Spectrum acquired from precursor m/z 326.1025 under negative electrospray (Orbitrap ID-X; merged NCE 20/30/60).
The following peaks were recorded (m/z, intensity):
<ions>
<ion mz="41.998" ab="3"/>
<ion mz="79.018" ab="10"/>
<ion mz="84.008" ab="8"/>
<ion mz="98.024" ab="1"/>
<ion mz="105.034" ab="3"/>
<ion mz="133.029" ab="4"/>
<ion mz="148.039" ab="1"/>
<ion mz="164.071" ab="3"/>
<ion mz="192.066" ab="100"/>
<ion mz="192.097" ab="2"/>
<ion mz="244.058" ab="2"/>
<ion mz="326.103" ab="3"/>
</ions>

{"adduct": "[M-H]-", "candidate_formulas": "C11H20ClF2N5S (+0.5 ppm), C18H17NO5 (-2.7 ppm), C10H19ClFN5O4 (-3.6 ppm), C8H18ClF4N5O2 (+3.9 ppm); 27 CHNOPSFCl formulas within 5 ppm", "formula": "C18H17NO5", "smiles": "COc1cccc(C(=O)NCC(O)c2ccc(-c3ccco3)o2)c1"}
